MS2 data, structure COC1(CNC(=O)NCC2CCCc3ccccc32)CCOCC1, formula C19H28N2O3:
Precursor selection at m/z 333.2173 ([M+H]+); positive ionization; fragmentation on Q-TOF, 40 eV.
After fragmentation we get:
strong (>30%): 145.102 114.091 97.065 96.081
medium (5-30%): 198.069 84.081
CCS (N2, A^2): 175.9
